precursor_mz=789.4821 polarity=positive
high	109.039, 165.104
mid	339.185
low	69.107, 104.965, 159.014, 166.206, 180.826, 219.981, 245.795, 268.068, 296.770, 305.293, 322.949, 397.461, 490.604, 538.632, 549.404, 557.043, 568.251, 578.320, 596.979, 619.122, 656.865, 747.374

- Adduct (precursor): [2M+H]+
- If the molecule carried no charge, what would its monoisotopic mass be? 394.2369
- Give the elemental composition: C23H30N4O2
- What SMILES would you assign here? COc1ccc2[nH]cc(C3CCN(C(=O)c4cn(C(C)(C)C)nc4C)CC3)c2c1
- MS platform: Bruker timsTOF Pro 2
- Energy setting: 60 eV
- CCS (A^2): 262.0
